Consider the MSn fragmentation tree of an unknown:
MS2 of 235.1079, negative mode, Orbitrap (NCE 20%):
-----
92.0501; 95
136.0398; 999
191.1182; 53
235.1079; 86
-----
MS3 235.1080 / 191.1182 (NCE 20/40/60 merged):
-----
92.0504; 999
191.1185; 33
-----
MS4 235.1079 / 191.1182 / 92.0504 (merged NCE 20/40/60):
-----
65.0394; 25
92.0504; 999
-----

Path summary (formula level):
C12H15N2O3-, minus CO2 gives C11H15N2O-, minus C5H9NO gives C6H6N-
Question: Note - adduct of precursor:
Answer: [M-H]-
Question: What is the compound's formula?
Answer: C12H16N2O3
Question: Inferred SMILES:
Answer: CC(C)(C)NC(=O)Nc1cccc(C(=O)O)c1
